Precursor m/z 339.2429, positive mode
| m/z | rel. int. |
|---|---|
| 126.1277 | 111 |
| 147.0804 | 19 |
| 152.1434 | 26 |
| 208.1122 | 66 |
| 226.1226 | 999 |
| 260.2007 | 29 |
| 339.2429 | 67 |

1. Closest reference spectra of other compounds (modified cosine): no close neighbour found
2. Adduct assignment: [M+H]+
3. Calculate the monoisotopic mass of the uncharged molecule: 338.2358
4. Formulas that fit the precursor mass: C22H30N2O (-0.6 ppm), C14H34N4O3S (+1.4 ppm), C14H32ClFN6 (-1.4 ppm), C17H30F4N2 (+3.3 ppm); 7 CHNOPSFCl formulas within 5 ppm
5. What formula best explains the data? C22H30N2O
6. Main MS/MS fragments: 226.1226 C15H16NO+, 208.1122 C15H14N+, 126.1277 C8H16N+
7. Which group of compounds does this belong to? Phenylbutylamines
8. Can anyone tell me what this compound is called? Pirmenol
9. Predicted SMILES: CC1CCCC(C)N1CCCC(O)(c1ccccc1)c1ccccn1
10. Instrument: Orbitrap ID-X
11. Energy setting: 30% (normalized)
